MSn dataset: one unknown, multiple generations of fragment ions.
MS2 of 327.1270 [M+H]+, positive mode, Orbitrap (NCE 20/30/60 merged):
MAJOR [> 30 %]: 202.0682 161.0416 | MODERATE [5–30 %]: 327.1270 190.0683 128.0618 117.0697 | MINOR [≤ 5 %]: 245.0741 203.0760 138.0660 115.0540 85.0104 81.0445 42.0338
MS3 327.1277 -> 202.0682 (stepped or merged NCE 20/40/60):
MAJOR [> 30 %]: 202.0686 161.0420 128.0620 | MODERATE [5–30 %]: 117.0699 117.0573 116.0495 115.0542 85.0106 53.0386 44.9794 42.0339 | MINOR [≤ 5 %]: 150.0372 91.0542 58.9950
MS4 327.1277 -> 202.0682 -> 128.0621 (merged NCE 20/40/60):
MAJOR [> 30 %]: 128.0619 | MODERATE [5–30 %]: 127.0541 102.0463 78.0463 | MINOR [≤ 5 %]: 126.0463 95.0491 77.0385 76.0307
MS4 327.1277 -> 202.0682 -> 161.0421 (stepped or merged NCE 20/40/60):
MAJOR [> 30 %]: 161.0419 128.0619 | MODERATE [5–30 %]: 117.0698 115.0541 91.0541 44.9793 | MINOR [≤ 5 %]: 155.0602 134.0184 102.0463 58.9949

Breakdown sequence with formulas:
C17H19N4OS+ -(C5H7N3O)-> C12H12NS+ -(C2H3N)-> C10H9S+
formula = C17H18N4OS
smiles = Cc1ccccc1-c1nc(C)c(CNC(=O)Cn2cccn2)s1
